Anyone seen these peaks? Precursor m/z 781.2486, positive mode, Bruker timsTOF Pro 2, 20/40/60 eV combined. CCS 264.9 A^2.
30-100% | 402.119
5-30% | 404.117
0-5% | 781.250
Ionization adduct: [2M+Na]+. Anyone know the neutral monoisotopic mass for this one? 379.1299. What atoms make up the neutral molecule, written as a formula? C18H22ClN3O4. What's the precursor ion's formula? C36H44Cl2N6NaO8+.
